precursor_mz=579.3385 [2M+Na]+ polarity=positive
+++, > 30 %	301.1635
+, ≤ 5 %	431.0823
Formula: C14H22N4O2
Precursor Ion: C28H44N8NaO4+
Instrument: Bruker timsTOF Pro 2
Collision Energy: 20/40/60 eV combined
Ccs: 235.9
